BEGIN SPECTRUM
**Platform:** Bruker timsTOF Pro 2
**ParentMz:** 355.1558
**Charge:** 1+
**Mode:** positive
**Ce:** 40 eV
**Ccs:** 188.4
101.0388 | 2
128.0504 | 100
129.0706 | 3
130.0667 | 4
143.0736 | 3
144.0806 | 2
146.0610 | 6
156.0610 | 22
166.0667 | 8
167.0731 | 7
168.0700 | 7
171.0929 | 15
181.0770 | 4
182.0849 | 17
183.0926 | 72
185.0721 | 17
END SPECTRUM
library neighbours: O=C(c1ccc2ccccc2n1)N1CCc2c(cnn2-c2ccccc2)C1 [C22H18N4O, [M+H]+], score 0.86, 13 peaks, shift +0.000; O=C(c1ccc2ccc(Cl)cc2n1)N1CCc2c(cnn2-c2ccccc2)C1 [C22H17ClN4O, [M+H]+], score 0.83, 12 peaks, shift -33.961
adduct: [M+H]+
candidate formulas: C9H17F3N10O2 (-0.8 ppm), C22H18N4O (+1.3 ppm), C12H19FN10S (-3.9 ppm); 68 CHNOPSFCl formulas within 10 ppm
formula: C22H18N4O
fragments: 185.0721 C11H9N2O+, 183.0926 C12H11N2+, 182.0849 C12H10N2+, 171.0929 C11H11N2+, 128.0504 C9H6N+
smiles: c1ccc(-n2ncc3c2CCN(C(=O)c2nccc4ccccc24)C3)cc1
